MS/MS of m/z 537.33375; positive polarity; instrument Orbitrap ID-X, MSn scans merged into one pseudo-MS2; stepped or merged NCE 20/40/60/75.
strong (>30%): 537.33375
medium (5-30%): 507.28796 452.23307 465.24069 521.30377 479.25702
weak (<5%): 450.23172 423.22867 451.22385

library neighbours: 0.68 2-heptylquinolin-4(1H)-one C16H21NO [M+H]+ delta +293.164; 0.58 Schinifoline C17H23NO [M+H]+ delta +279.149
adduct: [M+H]+
formula: C33H40N6O
fragments: 521.30377 C32H37N6O+; 507.28796 C31H35N6O+; 479.25702 C29H31N6O+; 465.24069 C28H29N6O+; 452.23307 C27H28N6O+
class: Organoheterocyclic compounds > Benzimidazoles > Phenylbenzimidazoles
smiles: CN1CCN(c2ccc3nc(-c4ccc5nc(-c6cc(C(C)(C)C)c(O)c(C(C)(C)C)c6)[nH]c5c4)[nH]c3c2)CC1
